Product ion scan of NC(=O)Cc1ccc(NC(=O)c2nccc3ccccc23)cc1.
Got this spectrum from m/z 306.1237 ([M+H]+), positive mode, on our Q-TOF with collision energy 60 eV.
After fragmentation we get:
MZ | INTENSITY
:--- | :---
128.050 | 100
101.039 | 19
77.039 | 5
75.024 | 2
